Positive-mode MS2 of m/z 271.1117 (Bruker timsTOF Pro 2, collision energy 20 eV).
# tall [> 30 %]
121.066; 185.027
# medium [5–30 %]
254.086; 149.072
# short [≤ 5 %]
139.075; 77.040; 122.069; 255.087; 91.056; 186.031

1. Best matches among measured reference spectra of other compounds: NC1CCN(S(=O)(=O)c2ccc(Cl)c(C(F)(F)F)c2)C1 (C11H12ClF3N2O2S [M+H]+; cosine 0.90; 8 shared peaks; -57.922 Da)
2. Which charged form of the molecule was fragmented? [M+H]+
3. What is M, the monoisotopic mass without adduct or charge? 270.1038
4. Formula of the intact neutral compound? C12H18N2O3S
5. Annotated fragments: 254.086 C12H16NO3S+, 185.027 C8H9O3S+, 121.066 C8H9O+
6. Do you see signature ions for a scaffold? 77.040 = phenyl
7. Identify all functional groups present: primary amine, sulfonamide, benzene ring
8. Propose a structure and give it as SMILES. CCOc1cccc(S(=O)(=O)NC2CC(N)C2)c1
